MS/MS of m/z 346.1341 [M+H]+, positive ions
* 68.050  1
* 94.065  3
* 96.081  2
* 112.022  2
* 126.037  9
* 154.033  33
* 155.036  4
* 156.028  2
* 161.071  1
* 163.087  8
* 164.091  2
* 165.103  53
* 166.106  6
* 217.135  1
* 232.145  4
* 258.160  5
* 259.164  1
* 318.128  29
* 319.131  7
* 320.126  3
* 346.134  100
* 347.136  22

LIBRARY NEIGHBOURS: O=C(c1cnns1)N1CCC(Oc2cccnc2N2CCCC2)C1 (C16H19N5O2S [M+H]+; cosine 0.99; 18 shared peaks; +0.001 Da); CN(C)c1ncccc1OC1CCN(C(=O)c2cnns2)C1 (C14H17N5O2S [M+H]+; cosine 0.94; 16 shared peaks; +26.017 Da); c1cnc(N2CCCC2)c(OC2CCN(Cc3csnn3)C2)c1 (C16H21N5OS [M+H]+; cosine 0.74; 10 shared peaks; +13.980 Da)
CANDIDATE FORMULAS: C11H22F3N5S2 (-0.1 ppm), C16H19N5O2S (+2.5 ppm), C9H24N5O5PS (+9.4 ppm); 67 CHNOPSFCl formulas within 10 ppm
FORMULA: C16H19N5O2S
FRAGMENTS: 232.145 C13H18N3O+; 165.103 C9H13N2O+; 163.087 C9H11N2O+
SMILES: O=C(c1csnn1)N1CCC(Oc2cccnc2N2CCCC2)C1
INSTRUMENT: Bruker timsTOF Pro 2
COLLISION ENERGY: 20 eV
CCS: 171.1
